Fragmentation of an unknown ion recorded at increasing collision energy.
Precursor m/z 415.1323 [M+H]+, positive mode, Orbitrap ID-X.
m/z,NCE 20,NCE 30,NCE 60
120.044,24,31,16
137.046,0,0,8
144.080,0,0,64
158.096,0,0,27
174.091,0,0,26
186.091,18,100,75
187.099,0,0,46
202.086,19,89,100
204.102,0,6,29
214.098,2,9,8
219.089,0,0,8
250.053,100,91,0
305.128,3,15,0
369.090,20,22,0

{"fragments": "369.090 C19H17N2O4S+, 250.053 C12H12NO3S+, 187.099 C12H13NO+, 186.091 C12H12NO+, 174.091 C11H12NO+, 158.096 C11H12N+, 144.080 C10H10N+, 120.044 C7H6NO+", "formula": "C21H22N2O5S", "smiles": "c1c(S(=O)(=O)Nc2ccccc2C(=O)OCC)cc2c3c1CCCN3C(=O)CC2"}
